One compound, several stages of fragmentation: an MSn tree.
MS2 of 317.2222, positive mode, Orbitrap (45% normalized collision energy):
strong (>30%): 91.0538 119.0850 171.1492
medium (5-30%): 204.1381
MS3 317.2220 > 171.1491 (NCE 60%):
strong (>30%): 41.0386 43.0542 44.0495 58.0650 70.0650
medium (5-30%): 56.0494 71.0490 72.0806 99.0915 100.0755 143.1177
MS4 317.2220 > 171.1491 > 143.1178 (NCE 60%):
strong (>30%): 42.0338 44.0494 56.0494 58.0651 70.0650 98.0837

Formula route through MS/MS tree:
C19H29N2O2+ -(C10H10O)-> C9H19N2O+ -(C2H4)-> C7H15N2O+
Question: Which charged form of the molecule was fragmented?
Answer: [M+H]+
Question: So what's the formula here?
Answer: C19H28N2O2
Question: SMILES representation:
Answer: C(C)C(C(=O)N1CCCN(C2CCOC2)CC1)c1ccccc1
Question: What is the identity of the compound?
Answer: 1-[4-(oxolan-3-yl)-1,4-diazepan-1-yl]-2-phenylbutan-1-one
